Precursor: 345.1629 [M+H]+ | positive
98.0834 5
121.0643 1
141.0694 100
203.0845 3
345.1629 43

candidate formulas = C18H26ClFO3 (+0.5 ppm), C19H24N2O2S (-0.7 ppm), C14H25ClN6S (+1.8 ppm), C14H27F2O5P (-2.3 ppm), C11H23ClF2N6O2 (+5.0 ppm); 30 CHNOPSFCl formulas within 5 ppm
formula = C19H24N2O2S
precursor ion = C19H25N2O2S+
smiles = O=S(=O)(C1CC1)N1CCCN(Cc2cccc3ccccc23)CC1
instrument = Orbitrap ID-X
collision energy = NCE 20
